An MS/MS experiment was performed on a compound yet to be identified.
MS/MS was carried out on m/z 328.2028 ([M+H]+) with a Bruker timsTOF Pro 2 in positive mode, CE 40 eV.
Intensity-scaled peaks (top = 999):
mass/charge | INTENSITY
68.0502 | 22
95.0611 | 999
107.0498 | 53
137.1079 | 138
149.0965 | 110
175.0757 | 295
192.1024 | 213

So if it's [M+H]+, the molecule itself is 328.2028 - 1.0073 = 327.1955 Da.
Of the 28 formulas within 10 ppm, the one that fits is C19H25N3O2 (+2.6 ppm, RDBE 9).
Breaking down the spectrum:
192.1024 C11H14NO2+, loss of C8H12N2
175.0757 C11H11O2+, loss of C8H15N3
149.0965 C10H13O+, loss of C9H13N3O
137.1079 C8H13N2+, loss of C11H13NO2
95.0611 C5H7N2+, loss of C14H19NO2
Fragments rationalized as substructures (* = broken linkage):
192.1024 *NC(=O)c1ccc2c(c1)C(C)(C)CO2
175.0757 *C(=O)c1ccc2c(c1)C(C)(C)CO2
149.0965 *c1ccc2c(c1)C(C)(C)CO2
137.1079 *C(C)c1cnn(C(C)C)c1
We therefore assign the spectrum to CC(NC(=O)c1ccc2c(c1)C(C)(C)CO2)c1cnn(C(C)C)c1, a compound of formula C19H25N3O2.
